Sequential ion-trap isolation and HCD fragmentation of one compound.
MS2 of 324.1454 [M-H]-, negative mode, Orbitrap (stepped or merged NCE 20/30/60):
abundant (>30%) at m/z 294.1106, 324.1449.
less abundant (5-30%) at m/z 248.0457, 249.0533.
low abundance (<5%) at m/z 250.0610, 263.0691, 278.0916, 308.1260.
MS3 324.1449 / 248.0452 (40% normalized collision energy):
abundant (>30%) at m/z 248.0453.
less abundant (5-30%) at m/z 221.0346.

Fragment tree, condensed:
C17H18N5O2-, minus C3H12N2 gives C14H6N3O2-
Q: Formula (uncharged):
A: C17H19N5O2
Q: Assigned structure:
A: NCCNc1ccc(NCCN)c2c1C(=O)c1ccncc1C2=O
Q: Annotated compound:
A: Pixantrone
